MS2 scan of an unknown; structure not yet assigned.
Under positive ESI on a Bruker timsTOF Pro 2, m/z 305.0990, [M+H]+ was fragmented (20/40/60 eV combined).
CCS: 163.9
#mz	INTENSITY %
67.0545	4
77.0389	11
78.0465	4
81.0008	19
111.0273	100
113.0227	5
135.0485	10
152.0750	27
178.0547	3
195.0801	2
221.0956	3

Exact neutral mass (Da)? 304.0915. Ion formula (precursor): C12H21N2O3S2+. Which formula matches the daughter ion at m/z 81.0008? CH5O2S+. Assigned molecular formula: C12H20N2O3S2. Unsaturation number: 4. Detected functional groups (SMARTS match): urea, thiophene. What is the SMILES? CC(CCS(C)(=O)=O)NC(=O)NC(C)c1cccs1.
